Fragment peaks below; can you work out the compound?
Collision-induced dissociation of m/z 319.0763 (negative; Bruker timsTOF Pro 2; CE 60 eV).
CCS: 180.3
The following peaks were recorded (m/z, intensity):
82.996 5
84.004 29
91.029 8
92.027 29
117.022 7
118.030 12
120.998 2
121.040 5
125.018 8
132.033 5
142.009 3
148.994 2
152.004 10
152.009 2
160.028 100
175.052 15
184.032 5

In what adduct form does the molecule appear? [M-H]-
Proposed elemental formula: C15H16N2O4S
Title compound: methyl 4-ethyl-2-(3-methoxybenzamido)-1,3-thiazole-5-carboxylate
Connectivity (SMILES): CCc1nc(NC(=O)c2cccc(OC)c2)sc1C(=O)OC
